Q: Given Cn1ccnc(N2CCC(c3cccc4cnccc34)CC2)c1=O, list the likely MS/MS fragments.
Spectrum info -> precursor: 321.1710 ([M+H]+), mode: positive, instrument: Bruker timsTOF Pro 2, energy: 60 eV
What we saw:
mass/charge	rel_int	Ion
83.0613	14	C4H7N2+
109.0403	43	C5H5N2O+
111.0562	49	C5H7N2O+
115.0550	10
127.0552	10	C10H7+
128.0631	18
129.0576	7	C9H7N+
136.0515	26	C6H6N3O+
138.0669	32	C6H8N3O+
141.0702	14	C11H9+
142.0657	22	C10H8N+
143.0733	23	C10H9N+
154.0658	43	C11H8N+
156.0813	37	C11H10N+
164.0829	14	C8H10N3O+
166.0662	8	C12H8N+
167.0735	40	C12H9N+
168.0815	77	C12H10N+
170.0972	100	C12H12N+
180.0817	25	C13H10N+
CCS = 184.6
